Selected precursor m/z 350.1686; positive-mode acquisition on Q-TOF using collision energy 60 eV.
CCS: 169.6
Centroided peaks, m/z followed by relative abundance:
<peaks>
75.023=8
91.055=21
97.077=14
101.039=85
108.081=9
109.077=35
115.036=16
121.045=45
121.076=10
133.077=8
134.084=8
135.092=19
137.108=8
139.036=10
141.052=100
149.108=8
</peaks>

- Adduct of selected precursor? [M+H]+
- Candidate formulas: C13H27N5O2S2 (+2.0 ppm), C18H21F2N3O2 (+3.3 ppm), C23H24ClN (+4.6 ppm), C10H25F2N5O4S (+5.1 ppm), C21H20FN3O (+6.5 ppm); 50 CHNOPSFCl formulas within 10 ppm
- Candidate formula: C18H21F2N3O2
- Assign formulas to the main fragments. 141.052 C8H7F2+; 121.045 C8H6F+; 101.039 C8H5+
- Report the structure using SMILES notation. Cc1c(C2OCCC2C(=O)NCCc2ccc(F)c(F)c2)cnn1C
